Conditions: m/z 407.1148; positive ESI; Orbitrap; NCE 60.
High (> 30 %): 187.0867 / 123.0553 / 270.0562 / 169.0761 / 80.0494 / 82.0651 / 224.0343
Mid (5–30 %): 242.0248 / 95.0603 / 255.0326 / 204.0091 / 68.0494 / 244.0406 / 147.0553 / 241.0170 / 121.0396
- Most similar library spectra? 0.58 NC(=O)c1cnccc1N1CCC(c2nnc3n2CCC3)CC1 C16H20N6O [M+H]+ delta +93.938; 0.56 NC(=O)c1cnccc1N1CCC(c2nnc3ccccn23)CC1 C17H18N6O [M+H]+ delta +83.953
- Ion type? [M+H]+
- What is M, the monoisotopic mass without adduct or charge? 406.1075
- Formulas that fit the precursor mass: C19H17F3N4OS (0.0 ppm), C13H17ClF2N8O3 (-1.2 ppm), C17H19F4N2O3P (+1.4 ppm), C13H20Cl2F4N6 (+3.1 ppm), C14H20F2N6O2S2 (+4.4 ppm); 104 CHNOPSFCl formulas within 5 ppm
- Identify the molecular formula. C19H17F3N4OS
- rdbe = 12
- What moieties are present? amide, benzene ring, pyridine, piperidine, thiazole, trifluoromethyl
- What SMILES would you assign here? c1cncc(C(N)=O)c1N1CCC(c2nc3cc(C(F)(F)F)ccc3s2)CC1
